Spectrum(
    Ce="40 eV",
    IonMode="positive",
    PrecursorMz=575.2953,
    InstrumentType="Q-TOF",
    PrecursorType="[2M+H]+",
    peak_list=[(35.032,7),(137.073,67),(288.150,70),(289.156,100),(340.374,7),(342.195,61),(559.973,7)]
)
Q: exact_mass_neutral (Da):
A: 287.1434
Q: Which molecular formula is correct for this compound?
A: C16H18FN3O
Q: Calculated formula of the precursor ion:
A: C32H37F2N6O2+
Q: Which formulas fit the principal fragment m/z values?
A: 288.150 C16H19FN3O+
Q: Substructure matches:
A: amide; benzene ring; pyrazole; aryl fluoride
Q: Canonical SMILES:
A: Cc1n[nH]c(C)c1CC(=O)N1CCC1c1cccc(F)c1
